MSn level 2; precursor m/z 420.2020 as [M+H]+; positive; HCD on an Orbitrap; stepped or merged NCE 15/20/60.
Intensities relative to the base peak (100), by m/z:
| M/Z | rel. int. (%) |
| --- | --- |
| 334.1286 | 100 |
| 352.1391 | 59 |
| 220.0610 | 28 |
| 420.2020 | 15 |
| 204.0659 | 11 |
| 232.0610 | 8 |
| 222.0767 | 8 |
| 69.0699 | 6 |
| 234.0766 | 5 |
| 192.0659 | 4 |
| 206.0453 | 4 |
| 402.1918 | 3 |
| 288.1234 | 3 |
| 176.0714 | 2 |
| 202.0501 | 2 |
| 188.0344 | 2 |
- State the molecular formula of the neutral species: C22H29NO7
- Any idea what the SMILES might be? CCC(C)C(C(=O)O)N1Cc2c(OCC=C(C)C)c(C)c(OC)c(C(=O)O)c2C1=O
